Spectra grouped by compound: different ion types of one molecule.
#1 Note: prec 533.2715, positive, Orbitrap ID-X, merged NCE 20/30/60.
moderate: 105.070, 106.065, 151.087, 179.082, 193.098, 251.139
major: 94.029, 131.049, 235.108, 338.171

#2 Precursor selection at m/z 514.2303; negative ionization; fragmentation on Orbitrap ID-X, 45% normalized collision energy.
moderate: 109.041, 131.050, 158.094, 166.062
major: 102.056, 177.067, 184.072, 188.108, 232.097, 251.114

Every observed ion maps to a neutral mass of 515.2377 from 533.2715 as [M+NH4]+, 515.2376 from 514.2303 as [M-H]-.
Formula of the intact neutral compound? C25H33N5O7. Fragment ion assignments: from the [M-H]- precursor, 232.097 C13H14NO3-; 188.108 C12H14NO-; 184.072 C7H10N3O3-; 177.067 C9H9N2O2-; 102.056 C4H8NO2-. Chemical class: Hybrid peptides. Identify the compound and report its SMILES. C(O)C(NC(=O)C(CC)NC(=O)c1ccc[nH]1)C(=O)NC(CC(=O)NC(CC)C(=O)O)c1ccccc1. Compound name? Asterinin D. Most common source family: Asteraceae.
